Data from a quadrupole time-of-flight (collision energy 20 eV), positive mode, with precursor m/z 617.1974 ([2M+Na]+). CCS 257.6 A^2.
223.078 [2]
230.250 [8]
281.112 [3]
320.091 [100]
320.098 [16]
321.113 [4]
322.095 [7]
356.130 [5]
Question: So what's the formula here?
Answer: C14H19NO4S
Question: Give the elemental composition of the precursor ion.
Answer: C28H38N2NaO8S2+
Question: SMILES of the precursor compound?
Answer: CCC1CN(S(=O)(=O)c2ccc3c(c2)CCO3)CCO1
Question: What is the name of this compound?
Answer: 4-(2,3-dihydro-1-benzofuran-5-sulfonyl)-2-ethylmorpholine
